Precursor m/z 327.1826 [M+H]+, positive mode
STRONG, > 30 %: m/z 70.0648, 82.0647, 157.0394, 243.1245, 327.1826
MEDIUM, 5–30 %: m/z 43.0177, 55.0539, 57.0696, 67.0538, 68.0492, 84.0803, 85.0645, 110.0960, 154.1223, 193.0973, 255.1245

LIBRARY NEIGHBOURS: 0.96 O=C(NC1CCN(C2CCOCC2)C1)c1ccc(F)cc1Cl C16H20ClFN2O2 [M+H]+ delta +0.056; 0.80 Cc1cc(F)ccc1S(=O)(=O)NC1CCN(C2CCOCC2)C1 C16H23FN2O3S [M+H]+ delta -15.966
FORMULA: C18H22N4O2
PRECURSOR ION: C18H23N4O2+
SMILES: O=C(NC1CCN(C2CCOCC2)C1)c1ccc2nccnc2c1
INSTRUMENT: Orbitrap ID-X
COLLISION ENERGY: 45% (normalized)
